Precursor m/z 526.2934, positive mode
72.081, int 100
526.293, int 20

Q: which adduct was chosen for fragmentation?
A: [M+H]+
Q: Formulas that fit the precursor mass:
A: C28H48NO2PS2 (-0.5 ppm), C19H40FN9O5S (+0.8 ppm), C30H35N7O2 (+1.7 ppm), C26H40FN3O7 (+2.1 ppm), C26H40F5NO4 (-3.1 ppm); 87 CHNOPSFCl formulas within 5 ppm
Q: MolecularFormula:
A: C30H35N7O2
Q: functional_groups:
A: amide; methoxy; tertiary amine; aniline nitrogen; benzene ring; indole; pyrimidine
Q: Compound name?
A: Almonertinib
Q: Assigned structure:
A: C=CC(=O)Nc1cc(Nc2nccc(-c3cn(C4CC4)c4ccccc34)n2)c(OC)cc1N(C)CCN(C)C
Q: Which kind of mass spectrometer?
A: Orbitrap ID-X
Q: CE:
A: NCE 20
